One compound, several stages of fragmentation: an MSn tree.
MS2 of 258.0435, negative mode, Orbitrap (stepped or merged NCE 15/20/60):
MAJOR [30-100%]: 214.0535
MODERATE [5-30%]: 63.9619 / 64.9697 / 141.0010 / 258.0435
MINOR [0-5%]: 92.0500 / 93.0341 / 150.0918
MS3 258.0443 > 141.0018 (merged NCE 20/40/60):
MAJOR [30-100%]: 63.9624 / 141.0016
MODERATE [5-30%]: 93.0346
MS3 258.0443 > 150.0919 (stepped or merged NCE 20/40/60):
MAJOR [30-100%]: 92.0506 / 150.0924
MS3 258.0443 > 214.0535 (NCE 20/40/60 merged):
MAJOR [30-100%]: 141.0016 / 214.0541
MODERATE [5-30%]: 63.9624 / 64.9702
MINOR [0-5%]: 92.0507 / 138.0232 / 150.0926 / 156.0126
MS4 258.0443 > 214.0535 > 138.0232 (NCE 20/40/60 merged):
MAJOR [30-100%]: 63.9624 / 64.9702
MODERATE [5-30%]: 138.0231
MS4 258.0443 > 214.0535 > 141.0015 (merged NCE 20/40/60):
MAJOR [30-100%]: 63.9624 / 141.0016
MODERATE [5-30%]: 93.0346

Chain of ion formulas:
C10H12NO5S- -(C4H7NO3)-> C6H5O2S-
C10H12NO5S- -(CO2)-> C9H12NO3S- -(C6H4)-> C3H8NO3S-
C10H12NO5S- -(CO2)-> C9H12NO3S- -(C3H7NO)-> C6H5O2S-
{"adduct": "[M-H]-", "formula": "C10H13NO5S", "smiles": "COCCNS(=O)(=O)c1ccccc1C(=O)O"}
